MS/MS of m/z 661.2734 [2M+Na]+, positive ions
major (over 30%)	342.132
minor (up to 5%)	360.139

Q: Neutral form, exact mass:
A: 319.1420
Q: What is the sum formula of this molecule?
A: C17H21NO5
Q: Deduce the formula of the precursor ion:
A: C34H42N2NaO10+
Q: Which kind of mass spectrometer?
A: Bruker timsTOF Pro 2
Q: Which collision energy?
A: 40 eV
Q: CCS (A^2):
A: 248.1
